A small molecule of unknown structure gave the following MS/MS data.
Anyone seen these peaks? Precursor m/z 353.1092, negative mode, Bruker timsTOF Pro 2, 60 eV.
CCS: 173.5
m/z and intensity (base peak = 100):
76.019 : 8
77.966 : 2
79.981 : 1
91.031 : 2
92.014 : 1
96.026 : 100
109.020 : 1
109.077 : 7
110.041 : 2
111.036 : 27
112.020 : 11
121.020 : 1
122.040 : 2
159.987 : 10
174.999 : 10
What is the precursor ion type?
[M-H]-
Molecular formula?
C15H19FN4O3S
Any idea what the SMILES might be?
Cc1nn(C)c(C)c1C1OCCC1NS(=O)(=O)c1cncc(F)c1
